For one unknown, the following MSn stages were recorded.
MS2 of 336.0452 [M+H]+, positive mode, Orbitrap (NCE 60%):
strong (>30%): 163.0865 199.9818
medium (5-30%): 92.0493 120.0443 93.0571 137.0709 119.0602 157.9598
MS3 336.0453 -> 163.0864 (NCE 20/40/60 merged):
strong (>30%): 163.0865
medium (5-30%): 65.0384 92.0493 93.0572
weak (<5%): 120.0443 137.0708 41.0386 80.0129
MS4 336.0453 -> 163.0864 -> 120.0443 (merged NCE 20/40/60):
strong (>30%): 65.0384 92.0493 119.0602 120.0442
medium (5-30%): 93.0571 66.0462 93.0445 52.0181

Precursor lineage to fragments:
C13H15BrN5O+ -(C4H4BrN3)-> C9H11N2O+ -(C2H5N)-> C7H6NO+
Give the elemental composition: C13H14BrN5O
Structural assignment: O=c1cc(C2CC2)ncn1CCNc1ncc(Br)cn1
